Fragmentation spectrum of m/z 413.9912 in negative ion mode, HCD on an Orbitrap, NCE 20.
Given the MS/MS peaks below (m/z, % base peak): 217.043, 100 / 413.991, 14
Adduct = [M-H]-
Formula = C18H14BrN3O2S
Smiles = O=C(Cc1csc(NC(=O)c2ccccc2)n1)Nc1cccc(Br)c1
